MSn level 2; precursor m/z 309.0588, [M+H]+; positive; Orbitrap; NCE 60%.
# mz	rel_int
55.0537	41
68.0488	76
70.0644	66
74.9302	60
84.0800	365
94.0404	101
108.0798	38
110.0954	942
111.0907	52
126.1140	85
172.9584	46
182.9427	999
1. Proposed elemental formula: C14H17BrN2O
2. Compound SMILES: O=C(c1ccccc1Br)N1CC(N2CCCC2)C1
